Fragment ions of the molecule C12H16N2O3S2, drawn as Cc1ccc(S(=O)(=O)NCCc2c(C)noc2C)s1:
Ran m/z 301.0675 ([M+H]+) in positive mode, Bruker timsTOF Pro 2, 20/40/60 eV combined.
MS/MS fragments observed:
|m/z|int|label|
|---:|---:|---:|
|124.0761|100.0|C7H10NO+|
|160.9729|93.5|C5H5O2S2+|
|301.0680|64.6|C12H17N2O3S2+|
|113.0061|46.4||
|82.0657|42.9|C5H8N+|
|85.0113|23.7|C4H5S+|
|97.0111|21.2|C5H5S+|
|97.0768|5.3|C5H9N2+|
|139.0870|3.0|C7H11N2O+|
CCS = 164.2
